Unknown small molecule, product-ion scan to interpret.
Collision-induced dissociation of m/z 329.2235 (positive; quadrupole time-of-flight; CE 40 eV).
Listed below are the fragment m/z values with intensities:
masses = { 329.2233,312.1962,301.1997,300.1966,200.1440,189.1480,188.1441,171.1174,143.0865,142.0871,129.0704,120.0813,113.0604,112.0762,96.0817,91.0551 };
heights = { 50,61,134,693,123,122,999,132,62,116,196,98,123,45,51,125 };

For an [M+H]+ ion, the uncharged species has mass 329.2235 - 1.0073 = 328.2162 Da.
Filtering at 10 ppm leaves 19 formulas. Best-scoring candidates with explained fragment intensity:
C11H30FN6O2P +3.2 ppm, 75%
C20H28N2O2 +3.5 ppm, 90%
C13H25FN8O +8.2 ppm, 70%
Result: C20H28N2O2 explains the most MS/MS signal at +3.5 ppm, RDBE 8.
Taking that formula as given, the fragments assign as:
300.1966 C19H26NO2+, loss of CH3N
200.1440 C14H18N+, loss of C6H11NO2
188.1441 C13H18N+, loss of C7H11NO2
171.1174 C13H15+, loss of C7H14N2O2
129.0704 C10H9+, loss of C10H20N2O2
113.0604 C6H9O2+, loss of C14H20N2
91.0551 C7H7+, loss of C13H22N2O2; benzyl/tropylium
Substructures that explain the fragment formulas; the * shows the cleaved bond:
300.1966 *C(C(=O)N1CC(c2ccccc2)C2CCCC21)C1CCOC1
188.1441 *N1CC(c2ccccc2)C2CCCC21
171.1174 *CC(c1ccccc1)C1CCCC1*
113.0604 *C(=O)C(*)C1CCOC1
The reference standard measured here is 3-amino-2-(oxolan-3-yl)-1-{3-phenyl-octahydrocyclopenta[b]pyrrol-1-yl}propan-1-one, C20H28N2O2, NCC(C(=O)N1CC(c2ccccc2)C2CCCC21)C1CCOC1.
